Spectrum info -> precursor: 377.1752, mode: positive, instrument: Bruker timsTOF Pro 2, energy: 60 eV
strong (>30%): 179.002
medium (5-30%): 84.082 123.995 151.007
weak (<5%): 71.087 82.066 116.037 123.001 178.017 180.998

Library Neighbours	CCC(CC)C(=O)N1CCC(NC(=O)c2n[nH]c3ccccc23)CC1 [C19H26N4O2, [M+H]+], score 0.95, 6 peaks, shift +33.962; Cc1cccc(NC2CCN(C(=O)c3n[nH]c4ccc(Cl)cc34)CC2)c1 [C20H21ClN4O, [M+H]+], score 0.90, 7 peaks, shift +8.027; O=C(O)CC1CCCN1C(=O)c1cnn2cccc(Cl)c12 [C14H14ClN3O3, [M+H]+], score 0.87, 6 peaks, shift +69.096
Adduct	[M+H]+
Formula	C19H25ClN4O2
Fragments	179.002 C8H4ClN2O+; 151.007 C7H4ClN2+; 84.082 C5H10N+
Diagnostic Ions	84.082 = tetrahydropyridinium (piperidine type)
Groups	amide, benzene ring, piperidine, pyrazole, aryl chloride
Smiles	CCC(CC)C(=O)N1CCC(NC(=O)c2n[nH]c3ccc(Cl)cc23)CC1
